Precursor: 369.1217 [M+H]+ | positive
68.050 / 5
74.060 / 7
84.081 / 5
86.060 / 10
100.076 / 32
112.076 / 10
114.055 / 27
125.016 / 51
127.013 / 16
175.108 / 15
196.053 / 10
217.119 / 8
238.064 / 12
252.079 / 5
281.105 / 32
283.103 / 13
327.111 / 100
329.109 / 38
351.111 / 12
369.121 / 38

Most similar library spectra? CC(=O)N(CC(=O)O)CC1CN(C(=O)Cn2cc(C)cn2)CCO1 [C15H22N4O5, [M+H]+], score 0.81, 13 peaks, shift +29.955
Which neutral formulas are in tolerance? C17H21ClN2O5 (+1.4 ppm), C11H22F2O11 (+3.8 ppm), C12H21ClF4N2O4 (+5.0 ppm), C16H24ClF2O3P (+6.7 ppm), C10H20N6O7S (+8.2 ppm); 119 CHNOPSFCl formulas within 10 ppm
Formula: C17H21ClN2O5
Determine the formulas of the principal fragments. 327.111 C15H20ClN2O4+; 281.105 C14H18ClN2O2+; 125.016 C7H6Cl+
Which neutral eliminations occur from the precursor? C2H2O (ketene) to 327.111
In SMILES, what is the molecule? C(=O)(O)CN(CC1CN(C(=O)Cc2cccc(Cl)c2)CCO1)C(C)=O
Compound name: 2-[N-({4-[2-(3-chlorophenyl)acetyl]morpholin-2-yl}methyl)acetamido]acetic acid
Instrument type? Bruker timsTOF Pro 2
CE: stepped 20/40/60 eV
CCS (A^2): 181.4
